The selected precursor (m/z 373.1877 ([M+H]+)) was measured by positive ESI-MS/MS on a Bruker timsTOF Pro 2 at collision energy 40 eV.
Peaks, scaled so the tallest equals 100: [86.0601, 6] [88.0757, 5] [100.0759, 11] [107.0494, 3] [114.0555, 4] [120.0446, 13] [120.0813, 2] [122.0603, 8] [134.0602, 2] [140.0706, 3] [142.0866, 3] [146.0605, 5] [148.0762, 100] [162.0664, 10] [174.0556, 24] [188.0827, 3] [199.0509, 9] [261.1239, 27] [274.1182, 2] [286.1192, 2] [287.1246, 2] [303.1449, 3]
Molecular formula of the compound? C19H24N4O4. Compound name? 2-(morpholine-4-carbonyl)-4-[(5-propyl-1,2,4-oxadiazol-3-yl)methyl]-3,4-dihydro-2H-1,4-benzoxazine. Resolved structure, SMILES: CCCc1nc(CN2CC(C(=O)N3CCOCC3)Oc3ccccc32)no1.
